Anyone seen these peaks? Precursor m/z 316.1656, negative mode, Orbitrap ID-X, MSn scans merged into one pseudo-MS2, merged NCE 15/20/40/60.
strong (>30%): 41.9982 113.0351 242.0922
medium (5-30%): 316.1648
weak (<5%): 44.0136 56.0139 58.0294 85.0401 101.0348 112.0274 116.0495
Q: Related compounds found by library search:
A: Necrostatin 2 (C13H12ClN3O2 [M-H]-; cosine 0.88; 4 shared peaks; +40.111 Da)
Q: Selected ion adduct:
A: [M-H]-
Q: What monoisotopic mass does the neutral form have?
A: 317.1739
Q: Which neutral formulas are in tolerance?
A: C13H27F3NO2P (-0.9 ppm), C15H25F2N3S (-2.7 ppm), C17H23N3O3 (-3.4 ppm); 12 CHNOPSFCl formulas within 5 ppm
Q: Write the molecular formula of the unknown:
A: C17H23N3O3
Q: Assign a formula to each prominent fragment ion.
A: 242.0922 C13H12N3O2-, 113.0351 C4H5N2O2-, 112.0274 C4H4N2O2-, 44.0136 CH2NO-, 41.9982 CNO-
Q: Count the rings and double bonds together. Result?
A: 8
Q: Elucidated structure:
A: CNC(=O)C(Cc1c[nH]c2ccccc12)NC(=O)OC(C)(C)C
